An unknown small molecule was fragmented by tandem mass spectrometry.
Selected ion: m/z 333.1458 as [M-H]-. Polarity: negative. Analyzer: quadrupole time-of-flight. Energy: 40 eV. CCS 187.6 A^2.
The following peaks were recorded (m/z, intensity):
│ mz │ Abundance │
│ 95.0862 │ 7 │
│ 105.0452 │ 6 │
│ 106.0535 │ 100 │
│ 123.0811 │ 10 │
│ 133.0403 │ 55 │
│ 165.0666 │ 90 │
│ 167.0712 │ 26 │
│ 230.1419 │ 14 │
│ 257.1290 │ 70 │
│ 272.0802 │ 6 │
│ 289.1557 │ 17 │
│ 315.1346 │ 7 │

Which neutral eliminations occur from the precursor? H2O (water) to 315.1346, CO2 (carbon dioxide) to 289.1557
Molecular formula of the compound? C17H22N2O5
Canonical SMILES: COC(=O)Nc1ccc(NC(=O)CC2(C(=O)O)CCCCC2)cc1
